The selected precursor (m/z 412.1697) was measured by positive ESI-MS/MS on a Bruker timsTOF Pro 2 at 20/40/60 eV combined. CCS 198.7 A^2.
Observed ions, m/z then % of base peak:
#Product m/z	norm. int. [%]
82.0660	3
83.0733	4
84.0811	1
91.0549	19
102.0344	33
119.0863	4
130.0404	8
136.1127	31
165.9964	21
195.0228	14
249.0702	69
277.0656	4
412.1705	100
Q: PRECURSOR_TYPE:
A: [M+H]+
Q: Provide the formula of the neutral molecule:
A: C22H25N3O3S
Q: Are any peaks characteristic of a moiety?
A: 91.0549 = benzyl/tropylium
Q: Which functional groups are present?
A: amide, nitrile, sulfonamide, benzene ring, piperidine
Q: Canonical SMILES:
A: N#Cc1ccc(S(=O)(=O)N2CCC(C(=O)NCCCc3ccccc3)CC2)cc1
